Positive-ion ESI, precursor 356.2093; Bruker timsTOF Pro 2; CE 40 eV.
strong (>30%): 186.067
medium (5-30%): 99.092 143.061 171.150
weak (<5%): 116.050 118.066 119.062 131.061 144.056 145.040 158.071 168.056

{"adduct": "[M+H]+", "neutral_mass": "355.2008", "precursor_ion": "C19H26N5O2+", "fragments": "186.067 C10H8N3O+; 171.150 C9H19N2O+; 143.061 C9H7N2+; 99.092 C5H11N2+", "formula": "C19H25N5O2", "rdbe": "10", "groups": "tertiary amine; urea; benzene ring; piperazine; pyrazole", "smiles": "O=C(Nc1ccn(-c2ccccc2)n1)N1CCN(CC2CCOC2)CC1"}
